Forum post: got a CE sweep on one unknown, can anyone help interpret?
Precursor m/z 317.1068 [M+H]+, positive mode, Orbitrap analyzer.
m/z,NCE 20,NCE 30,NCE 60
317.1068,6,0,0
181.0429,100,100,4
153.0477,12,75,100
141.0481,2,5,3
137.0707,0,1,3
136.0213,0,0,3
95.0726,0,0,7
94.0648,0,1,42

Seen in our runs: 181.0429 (C8H9N2OS+) tops the low-energy scan, 153.0477 (C7H9N2S+) tops the high-energy scan.
Fragment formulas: 181.0429 C8H9N2OS+; 153.0477 C7H9N2S+; 94.0648 C6H8N+. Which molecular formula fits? C15H16N4O2S. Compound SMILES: c1(O)cccc(C=NNC(=O)CSc2nc(C)cc(C)n2)c1.
